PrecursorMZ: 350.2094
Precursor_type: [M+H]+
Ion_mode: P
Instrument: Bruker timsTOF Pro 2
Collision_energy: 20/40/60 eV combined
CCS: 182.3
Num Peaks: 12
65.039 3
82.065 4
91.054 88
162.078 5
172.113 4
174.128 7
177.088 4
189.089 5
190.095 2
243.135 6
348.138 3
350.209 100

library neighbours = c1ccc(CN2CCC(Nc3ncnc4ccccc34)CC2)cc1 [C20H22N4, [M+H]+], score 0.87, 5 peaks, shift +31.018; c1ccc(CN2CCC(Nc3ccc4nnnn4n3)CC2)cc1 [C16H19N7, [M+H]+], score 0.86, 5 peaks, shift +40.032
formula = C19H23N7
precursor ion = C19H24N7+
fragments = 243.135 C12H15N6+; 174.128 C12H16N+; 91.054 C7H7+
name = N4-[(1-benzylpyrrolidin-3-yl)methyl]-6-(1H-pyrazol-1-yl)pyrimidine-4,5-diamine
smiles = n1cccn1-c1ncnc(NCC2CCN(Cc3ccccc3)C2)c1N
